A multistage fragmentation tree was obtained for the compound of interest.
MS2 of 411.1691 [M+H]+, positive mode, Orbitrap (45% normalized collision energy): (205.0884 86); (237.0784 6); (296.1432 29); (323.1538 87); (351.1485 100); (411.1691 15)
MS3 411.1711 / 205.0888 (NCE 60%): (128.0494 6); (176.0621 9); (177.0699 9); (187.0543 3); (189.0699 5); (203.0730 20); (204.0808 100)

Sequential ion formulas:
C26H23N2O3+, minus C11H12NO3 gives C15H11N+
Q: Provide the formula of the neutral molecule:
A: C26H22N2O3
Q: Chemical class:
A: Carboxylic acids and derivatives / Amino acids, peptides, and analogues
Q: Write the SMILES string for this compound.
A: COC(=O)C(Cc1ccccc1)NC(=O)c1cc(-c2ccccc2)nc2ccccc12
